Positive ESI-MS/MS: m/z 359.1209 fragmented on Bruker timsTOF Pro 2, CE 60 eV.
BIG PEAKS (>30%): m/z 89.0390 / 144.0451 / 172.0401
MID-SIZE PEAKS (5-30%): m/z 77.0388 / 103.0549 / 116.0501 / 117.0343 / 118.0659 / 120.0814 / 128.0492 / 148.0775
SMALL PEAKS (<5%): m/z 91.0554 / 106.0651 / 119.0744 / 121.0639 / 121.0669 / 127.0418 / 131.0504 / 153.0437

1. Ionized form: [M+H]+
2. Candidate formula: C19H16F2N2O3
3. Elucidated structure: O=C(NCCc1ccccc1OC(F)F)c1c[nH]c(=O)c2ccccc12
